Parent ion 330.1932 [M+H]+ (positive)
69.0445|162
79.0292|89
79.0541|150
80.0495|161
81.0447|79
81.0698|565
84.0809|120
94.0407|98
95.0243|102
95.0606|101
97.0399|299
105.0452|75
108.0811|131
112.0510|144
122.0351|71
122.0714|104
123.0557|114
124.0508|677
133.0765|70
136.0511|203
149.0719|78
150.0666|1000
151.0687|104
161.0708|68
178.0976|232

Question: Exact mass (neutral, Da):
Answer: 329.1852
Question: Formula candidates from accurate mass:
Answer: C11H29Cl2N7 (-0.7 ppm), C17H23N5O2 (+2.3 ppm), C15H28N3O3P (-2.7 ppm), C16H28ClN3O2 (-3.3 ppm), C11H25F2N5O4 (-4.7 ppm); 27 CHNOPSFCl formulas within 10 ppm
Question: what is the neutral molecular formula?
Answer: C17H23N5O2
Question: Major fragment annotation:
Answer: 150.0666 C7H8N3O+; 124.0508 C5H6N3O+; 81.0698 C6H9+
Question: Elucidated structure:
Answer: c1(N2CCCC(NC(=O)C3(C#N)CCCCC3)C2)ncc[nH]c1=O
Question: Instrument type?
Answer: Bruker timsTOF Pro 2
Question: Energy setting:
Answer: 60 eV
Question: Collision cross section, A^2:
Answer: 180.5
